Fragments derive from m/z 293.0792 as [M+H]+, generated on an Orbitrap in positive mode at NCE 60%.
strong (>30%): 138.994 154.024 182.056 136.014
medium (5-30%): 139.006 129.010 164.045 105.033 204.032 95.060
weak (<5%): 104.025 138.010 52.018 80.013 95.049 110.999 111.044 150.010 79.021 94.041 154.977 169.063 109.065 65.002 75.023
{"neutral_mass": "292.0727", "fragments": "164.045 C7H6N3O2+; 138.994 C7H4ClO+; 136.014 C5H2N3O2+", "diagnostic_ions": "105.033 = benzoyl", "formula": "C13H13ClN4O2", "rdbe": "9", "smiles": "CCn1cc(NC(=O)c2ccc(Cl)cc2)c(C(N)=O)n1"}
